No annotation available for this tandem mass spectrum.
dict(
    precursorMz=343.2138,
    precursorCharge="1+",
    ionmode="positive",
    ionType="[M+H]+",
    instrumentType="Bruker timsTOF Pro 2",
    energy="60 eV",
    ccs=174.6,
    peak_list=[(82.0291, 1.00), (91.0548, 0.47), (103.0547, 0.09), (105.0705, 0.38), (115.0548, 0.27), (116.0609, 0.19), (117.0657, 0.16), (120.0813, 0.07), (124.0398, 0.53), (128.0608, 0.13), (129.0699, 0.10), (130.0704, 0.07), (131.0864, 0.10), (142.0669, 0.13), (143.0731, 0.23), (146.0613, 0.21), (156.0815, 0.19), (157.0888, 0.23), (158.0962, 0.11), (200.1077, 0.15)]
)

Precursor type [M+H]+; M(neutral) = 343.2138 - 1.0073 = 342.2065 Da.
10 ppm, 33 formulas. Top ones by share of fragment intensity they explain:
C16H27FN4O3 -0.6 ppm, 70%
C17H31N2O3P -2.1 ppm, 68%
C19H26N4O2 +2.8 ppm, 92%
C16H30N4O2S -7.1 ppm, 60%
C12H23FN10O +7.3 ppm, 78%
Selected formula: C19H26N4O2 (error +2.8 ppm, RDBE 9).
What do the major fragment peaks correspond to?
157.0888 C11H11N+, loss of C8H16N3O2
146.0613 C9H8NO+, loss of C10H19N3O
143.0731 C10H9N+, loss of C9H18N3O2
124.0398 C6H6NO2+, loss of C13H21N3
116.0609 C9H8+, loss of C10H19N4O2
115.0548 C9H7+, loss of C10H20N4O2
105.0705 C8H9+, loss of C11H18N4O2
91.0548 C7H7+, loss of C12H20N4O2; benzyl/tropylium
82.0291 C4H4NO+, loss of C15H23N3O
The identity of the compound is Cc1noc(C)c1C(=O)NCc1cccc(CN2CCN(C)CC2)c1, formula C19H26N4O2.
